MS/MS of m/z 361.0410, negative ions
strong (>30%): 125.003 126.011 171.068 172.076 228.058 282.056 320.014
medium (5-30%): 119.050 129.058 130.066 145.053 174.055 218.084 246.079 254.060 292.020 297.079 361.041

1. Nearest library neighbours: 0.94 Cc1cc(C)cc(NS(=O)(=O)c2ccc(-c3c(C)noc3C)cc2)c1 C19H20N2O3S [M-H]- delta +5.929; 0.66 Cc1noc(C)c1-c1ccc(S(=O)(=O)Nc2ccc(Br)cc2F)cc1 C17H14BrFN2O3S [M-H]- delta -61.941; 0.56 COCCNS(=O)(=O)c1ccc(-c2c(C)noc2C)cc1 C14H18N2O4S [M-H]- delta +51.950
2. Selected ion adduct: [M-H]-
3. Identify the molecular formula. C17H15ClN2O3S
4. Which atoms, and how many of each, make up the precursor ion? C17H14ClN2O3S-
5. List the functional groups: aniline nitrogen; sulfonamide; benzene ring; aryl chloride
6. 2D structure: Cc1noc(C)c1-c1ccc(S(=O)(=O)Nc2ccc(Cl)cc2)cc1
7. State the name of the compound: N-(4-CHLOROPHENYL)-4-(3,5-DIMETHYL-1,2-OXAZOL-4-YL)BENZENE-1-SULFONAMIDE
8. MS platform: Orbitrap ID-X
9. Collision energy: NCE 45
